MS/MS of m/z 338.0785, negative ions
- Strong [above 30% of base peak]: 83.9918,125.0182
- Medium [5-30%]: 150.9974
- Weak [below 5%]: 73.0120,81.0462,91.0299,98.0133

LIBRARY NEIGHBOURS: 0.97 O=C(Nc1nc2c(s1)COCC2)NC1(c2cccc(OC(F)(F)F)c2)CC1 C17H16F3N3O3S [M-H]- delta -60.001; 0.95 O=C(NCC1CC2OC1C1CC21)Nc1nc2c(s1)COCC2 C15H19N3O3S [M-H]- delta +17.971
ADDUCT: [M-H]-
CANDIDATE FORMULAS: C15H15F2N3O2S (+1.4 ppm), C16H18ClNO5 (-4.6 ppm), C17H22ClNS2 (-7.2 ppm); 87 CHNOPSFCl formulas within 10 ppm
FORMULA: C15H15F2N3O2S
RDBE: 9
SMILES: O=C(NCCc1cc(F)ccc1F)Nc1nc2c(s1)COCC2
INSTRUMENT: Bruker timsTOF Pro 2
COLLISION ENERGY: 60 eV
CCS: 181.2
